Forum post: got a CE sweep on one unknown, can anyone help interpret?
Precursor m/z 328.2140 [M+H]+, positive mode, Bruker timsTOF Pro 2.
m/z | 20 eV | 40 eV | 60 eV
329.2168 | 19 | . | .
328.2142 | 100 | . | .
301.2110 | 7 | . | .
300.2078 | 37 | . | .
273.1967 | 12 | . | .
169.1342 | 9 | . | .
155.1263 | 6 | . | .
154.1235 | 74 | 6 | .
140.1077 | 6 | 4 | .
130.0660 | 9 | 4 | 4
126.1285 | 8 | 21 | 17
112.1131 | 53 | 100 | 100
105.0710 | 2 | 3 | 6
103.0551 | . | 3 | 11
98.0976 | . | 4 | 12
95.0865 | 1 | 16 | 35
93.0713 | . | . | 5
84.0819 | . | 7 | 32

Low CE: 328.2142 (C18H26N5O+) most intense. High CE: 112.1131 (C7H14N+) most intense.
- Main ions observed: 154.1235 C9H16NO+, 126.1285 C8H16N+, 112.1131 C7H14N+, 103.0551 C8H7+, 98.0976 C6H12N+, 95.0865 C7H11+, 84.0819 C5H10N+
- Formula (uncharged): C18H25N5O
- SMILES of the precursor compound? CCC1CCCCN1C(=O)Cn1nnc(Cc2ccccc2C)n1
